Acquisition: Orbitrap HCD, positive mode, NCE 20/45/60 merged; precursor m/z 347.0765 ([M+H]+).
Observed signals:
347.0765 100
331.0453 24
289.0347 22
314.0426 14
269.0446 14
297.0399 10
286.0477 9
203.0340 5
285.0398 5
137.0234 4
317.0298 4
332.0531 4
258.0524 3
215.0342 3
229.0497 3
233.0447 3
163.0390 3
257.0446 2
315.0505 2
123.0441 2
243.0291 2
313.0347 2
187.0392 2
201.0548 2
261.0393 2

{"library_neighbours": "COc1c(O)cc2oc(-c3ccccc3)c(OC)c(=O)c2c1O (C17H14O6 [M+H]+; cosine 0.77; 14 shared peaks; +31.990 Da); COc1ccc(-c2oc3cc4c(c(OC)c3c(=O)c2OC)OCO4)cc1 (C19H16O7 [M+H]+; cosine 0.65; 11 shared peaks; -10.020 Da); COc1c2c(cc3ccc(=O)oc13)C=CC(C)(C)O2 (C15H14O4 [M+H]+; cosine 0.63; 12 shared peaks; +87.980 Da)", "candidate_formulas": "C17H14O8 (+1.0 ppm), C8H14ClF3N8S (-3.0 ppm), C9H17F2N4O4PS (+4.6 ppm); 59 CHNOPSFCl formulas within 5 ppm", "formula": "C17H14O8", "np_class": "Shikimates and Phenylpropanoids / Flavonoids", "name": "Axillarin", "smiles": "COc1c(O)cc2oc(-c3ccc(O)c(O)c3)c(OC)c(=O)c2c1O", "main_family": "Asteraceae"}
